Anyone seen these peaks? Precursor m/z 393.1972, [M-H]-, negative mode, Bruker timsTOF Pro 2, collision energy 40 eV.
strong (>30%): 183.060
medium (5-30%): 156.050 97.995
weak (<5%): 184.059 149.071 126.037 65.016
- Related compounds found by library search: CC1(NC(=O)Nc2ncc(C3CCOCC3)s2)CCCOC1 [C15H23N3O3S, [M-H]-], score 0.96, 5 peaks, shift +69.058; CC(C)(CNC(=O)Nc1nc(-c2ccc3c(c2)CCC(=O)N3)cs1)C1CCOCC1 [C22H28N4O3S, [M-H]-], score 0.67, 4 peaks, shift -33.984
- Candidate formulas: C19H30N4O3S (+1.6 ppm), C15H29F2N6O2P (-3.3 ppm), C18H32ClF5O (-4.3 ppm), C16H31F5N2OS (-8.2 ppm); 67 CHNOPSFCl formulas within 10 ppm
- Neutral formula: C19H30N4O3S
- What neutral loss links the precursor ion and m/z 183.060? C11H18N2O2
- Compute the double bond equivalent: 7
- Identify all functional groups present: methoxy; tertiary amine; urea; pyrrolidine; thiazole
- SMILES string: COC1CCN(C2CCCC2NC(=O)Nc2ncc(C3CCOCC3)s2)C1
